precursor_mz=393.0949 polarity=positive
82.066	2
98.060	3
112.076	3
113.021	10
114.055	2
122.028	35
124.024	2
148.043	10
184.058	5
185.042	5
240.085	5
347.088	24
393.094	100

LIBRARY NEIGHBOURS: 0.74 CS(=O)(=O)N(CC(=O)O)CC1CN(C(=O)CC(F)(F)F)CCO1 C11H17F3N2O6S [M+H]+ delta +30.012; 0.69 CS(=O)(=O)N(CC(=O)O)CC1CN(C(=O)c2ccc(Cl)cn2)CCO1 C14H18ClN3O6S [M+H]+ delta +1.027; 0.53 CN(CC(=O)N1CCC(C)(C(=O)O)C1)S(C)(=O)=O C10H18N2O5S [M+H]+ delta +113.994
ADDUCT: [M+H]+
FORMULA: C12H19F3N2O7S
PRECURSOR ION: C12H20F3N2O7S+
SMILES: O=C(O)CN(CC1CN(C(=O)COCC(F)(F)F)CCO1)S(C)(=O)=O
NAME: 2-[N-({4-[2-(2,2,2-trifluoroethoxy)acetyl]morpholin-2-yl}methyl)methanesulfonamido]acetic acid
INSTRUMENT: Bruker timsTOF Pro 2
COLLISION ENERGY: 20/40/60 eV combined
CCS: 174.8
